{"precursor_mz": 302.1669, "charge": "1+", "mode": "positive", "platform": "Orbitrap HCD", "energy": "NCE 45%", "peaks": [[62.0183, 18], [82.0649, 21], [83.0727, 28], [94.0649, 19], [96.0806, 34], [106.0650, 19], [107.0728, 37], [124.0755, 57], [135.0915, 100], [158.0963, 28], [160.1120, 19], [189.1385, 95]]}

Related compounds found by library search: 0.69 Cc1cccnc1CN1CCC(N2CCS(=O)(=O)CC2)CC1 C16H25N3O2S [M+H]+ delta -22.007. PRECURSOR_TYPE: [M+H]+. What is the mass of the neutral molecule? 301.1590. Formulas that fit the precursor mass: C9H22ClF2N7 (+1.0 ppm), C14H21F2N3O2 (-1.9 ppm), C17H20FN3O (+1.9 ppm), C15H25FNO2P (-3.6 ppm), C16H25ClFNO (-4.1 ppm); 10 CHNOPSFCl formulas within 5 ppm. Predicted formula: C17H20FN3O. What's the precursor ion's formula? C17H21FN3O+. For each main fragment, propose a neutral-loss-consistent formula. 189.1385 C12H17N2+, 158.0963 C11H12N+, 135.0915 C8H11N2+, 107.0728 C7H9N+, 96.0806 C6H10N+, 94.0649 C6H8N+, 83.0727 C5H9N+, 82.0649 C5H8N+. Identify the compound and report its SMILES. Cc1cccc(CN2CCC(COc3ccc(F)cn3)C2)n1. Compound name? 2-[(3-{[(5-fluoropyridin-2-yl)oxy]methyl}pyrrolidin-1-yl)methyl]-6-methylpyridine.
